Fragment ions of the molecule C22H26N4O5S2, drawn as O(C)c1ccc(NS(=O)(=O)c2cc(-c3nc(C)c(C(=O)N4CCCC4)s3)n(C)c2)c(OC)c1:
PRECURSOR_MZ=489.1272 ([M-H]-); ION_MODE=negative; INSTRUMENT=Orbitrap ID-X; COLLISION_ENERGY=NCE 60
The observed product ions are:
strong (>30%): 274.0999
medium (5-30%): 123.9852 175.0322 195.0582 338.0616
weak (<5%): 105.0449 120.0080 137.0167 272.0842 273.0923
